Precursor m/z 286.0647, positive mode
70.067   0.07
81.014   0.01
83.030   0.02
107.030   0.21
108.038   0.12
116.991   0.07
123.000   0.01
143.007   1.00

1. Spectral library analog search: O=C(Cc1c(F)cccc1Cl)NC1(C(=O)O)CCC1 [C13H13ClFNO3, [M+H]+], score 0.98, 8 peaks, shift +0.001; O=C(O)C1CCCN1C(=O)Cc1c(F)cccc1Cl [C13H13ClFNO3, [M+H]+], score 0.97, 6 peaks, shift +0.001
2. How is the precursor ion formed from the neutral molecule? [M+H]+
3. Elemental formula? C13H13ClFNO3
4. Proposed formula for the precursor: C13H14ClFNO3+
5. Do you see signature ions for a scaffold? 70.067 = pyrrolinium (proline/pyrrolidine immonium)
6. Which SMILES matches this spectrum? O=C(O)C1CCCN1C(=O)Cc1ccc(F)cc1Cl
7. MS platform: Bruker timsTOF Pro 2
8. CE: 60 eV
9. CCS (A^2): 158.2
